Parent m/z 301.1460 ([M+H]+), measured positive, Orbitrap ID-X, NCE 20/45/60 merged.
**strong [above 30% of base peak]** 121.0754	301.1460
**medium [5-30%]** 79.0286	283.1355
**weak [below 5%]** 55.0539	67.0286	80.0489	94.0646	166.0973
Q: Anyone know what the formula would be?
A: C16H17FN4O
Q: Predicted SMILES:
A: Cc1ccc(NC(=O)c2cc(N3CCCC3)ncn2)cc1F
